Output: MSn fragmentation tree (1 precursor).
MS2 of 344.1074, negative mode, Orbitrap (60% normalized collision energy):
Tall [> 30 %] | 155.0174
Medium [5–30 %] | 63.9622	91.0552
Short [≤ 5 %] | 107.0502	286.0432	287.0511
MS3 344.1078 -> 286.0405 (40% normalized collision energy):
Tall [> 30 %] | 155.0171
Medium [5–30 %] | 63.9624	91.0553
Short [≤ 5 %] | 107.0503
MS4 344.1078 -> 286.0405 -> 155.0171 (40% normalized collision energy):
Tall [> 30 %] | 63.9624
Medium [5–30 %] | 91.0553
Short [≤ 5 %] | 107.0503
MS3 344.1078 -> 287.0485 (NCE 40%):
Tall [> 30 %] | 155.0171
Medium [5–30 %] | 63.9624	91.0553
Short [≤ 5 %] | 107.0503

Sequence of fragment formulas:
C17H18N3O3S- -(C3H8N)-> C14H10N2O3S- -(C7H3N2O)-> C7H7O2S-
C17H18N3O3S- -(C3H7N)-> C14H11N2O3S-
Identify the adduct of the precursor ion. [M-H]-. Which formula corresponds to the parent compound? C17H19N3O3S. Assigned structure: Cc1ccc(S(=O)(=O)Nc2ccc3onc(CN(C)C)c3c2)cc1.
